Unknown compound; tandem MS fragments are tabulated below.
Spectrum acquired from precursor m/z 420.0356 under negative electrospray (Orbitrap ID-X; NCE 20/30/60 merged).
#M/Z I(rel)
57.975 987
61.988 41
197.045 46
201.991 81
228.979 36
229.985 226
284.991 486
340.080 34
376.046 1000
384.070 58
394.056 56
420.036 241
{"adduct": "[M-H]-", "neutral_mass": "421.0442", "precursor_ion": "C22H14NO4S2-", "fragments": "376.046 C21H14NO2S2-; 284.991 C14H7NO2S2-; 57.975 CNS-", "neutral_losses": "CO2 (carbon dioxide) to 376.046", "formula": "C22H15NO4S2", "rdbe": "16", "groups": "carboxylic acid; lactam; thioether; benzene ring; furan", "smiles": "O=C(O)c1ccc(-c2ccc(C=C3SC(=S)N(Cc4ccccc4)C3=O)o2)cc1", "name": "Leukadherin-1"}
